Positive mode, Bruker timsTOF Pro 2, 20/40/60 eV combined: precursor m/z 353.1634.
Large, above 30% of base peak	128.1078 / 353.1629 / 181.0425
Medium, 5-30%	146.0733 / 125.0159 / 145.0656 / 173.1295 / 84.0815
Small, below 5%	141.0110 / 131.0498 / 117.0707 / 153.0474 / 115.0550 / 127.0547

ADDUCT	[M+H]+
PRECURSOR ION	C18H26ClN2O3+
FORMULA	C18H25ClN2O3
RDBE	7
GROUPS	amide, tertiary amine, benzene ring, morpholine, aryl chloride
NAME	N-(8-chloro-2,3,4,5-tetrahydro-1-benzoxepin-5-yl)-2-methyl-2-(morpholin-4-yl)propanamide
SMILES	CC(C)(C(=O)NC1CCCOc2cc(Cl)ccc21)N1CCOCC1
